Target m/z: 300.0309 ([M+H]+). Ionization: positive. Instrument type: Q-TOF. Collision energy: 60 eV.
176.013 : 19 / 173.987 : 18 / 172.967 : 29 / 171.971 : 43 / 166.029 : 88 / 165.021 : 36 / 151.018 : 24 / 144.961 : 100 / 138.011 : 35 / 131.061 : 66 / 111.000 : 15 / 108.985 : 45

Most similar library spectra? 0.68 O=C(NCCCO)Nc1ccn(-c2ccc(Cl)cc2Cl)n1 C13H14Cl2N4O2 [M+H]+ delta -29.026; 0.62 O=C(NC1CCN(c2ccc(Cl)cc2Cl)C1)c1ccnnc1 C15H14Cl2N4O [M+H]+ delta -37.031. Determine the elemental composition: C12H11Cl2N3O2. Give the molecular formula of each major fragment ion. 144.961 C6H3Cl2+, 111.000 C6H4Cl+, 108.985 C6H2Cl+. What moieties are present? amide, alcohol, benzene ring, pyrazole, aryl chloride. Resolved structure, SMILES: CC(O)C(=O)Nc1cnn(-c2ccc(Cl)cc2Cl)c1.
